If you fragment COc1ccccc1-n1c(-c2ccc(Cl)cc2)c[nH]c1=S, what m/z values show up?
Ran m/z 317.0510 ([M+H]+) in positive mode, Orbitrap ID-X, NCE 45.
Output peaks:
117.057 : 0.47; 151.018 : 0.41; 223.099 : 0.27; 244.053 : 0.25; 259.076 : 0.30; 269.048 : 1.00; 285.025 : 0.25 = C15H10ClN2S+; 317.051 : 0.55 = C16H14ClN2OS+
